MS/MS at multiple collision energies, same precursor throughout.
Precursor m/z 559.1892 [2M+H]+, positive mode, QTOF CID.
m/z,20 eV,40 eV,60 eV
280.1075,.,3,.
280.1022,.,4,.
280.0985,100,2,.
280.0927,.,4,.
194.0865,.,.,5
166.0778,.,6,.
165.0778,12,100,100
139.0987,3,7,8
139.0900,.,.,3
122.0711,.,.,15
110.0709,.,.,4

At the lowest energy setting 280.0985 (C10H14N7OS+) is the base peak; at the highest, 165.0778 (C7H9N4O+) is.
FRAGMENTS: 280.0985 C10H14N7OS+; 165.0778 C7H9N4O+; 122.0711 C6H8N3+
FORMULA: C10H13N7OS
SMILES: Cc1nnc(NC(=O)NCc2nnc3n2CCC3)s1
